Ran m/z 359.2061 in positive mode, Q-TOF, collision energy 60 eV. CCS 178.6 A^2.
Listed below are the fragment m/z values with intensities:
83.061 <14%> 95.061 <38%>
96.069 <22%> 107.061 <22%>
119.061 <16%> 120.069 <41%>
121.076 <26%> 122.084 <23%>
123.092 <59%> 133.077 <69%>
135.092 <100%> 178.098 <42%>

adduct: [M+H]+
formula: C17H25F3N4O
smiles: Cn1ccnc1C1CCN(C(=O)NCC2CCCCC2C(F)(F)F)C1
name: 3-(1-methyl-1H-imidazol-2-yl)-N-{[(1S,2R)-2-(trifluoromethyl)cyclohexyl]methyl}pyrrolidine-1-carboxamide
